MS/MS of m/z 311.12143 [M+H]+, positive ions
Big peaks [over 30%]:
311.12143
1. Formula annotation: C18H18N2OS
2. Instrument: Orbitrap ID-X
3. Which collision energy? 20% (normalized)
